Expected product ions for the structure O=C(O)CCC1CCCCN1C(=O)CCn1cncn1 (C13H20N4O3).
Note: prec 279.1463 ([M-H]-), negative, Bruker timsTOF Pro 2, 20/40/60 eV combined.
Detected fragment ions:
# ProductMz,Relative intensity
68.026,0.54
156.103,0.07
166.124,0.18
210.115,1.00
